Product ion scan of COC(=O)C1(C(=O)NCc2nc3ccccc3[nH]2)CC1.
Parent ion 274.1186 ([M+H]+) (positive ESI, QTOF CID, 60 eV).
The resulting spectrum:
- strong [above 30% of base peak]: 131.061 [C8H7N2+], 104.050, 77.038 [C6H5+]
- medium [5-30%]: 95.013 [C5H3O2+]
Ion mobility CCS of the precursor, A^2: 164.4
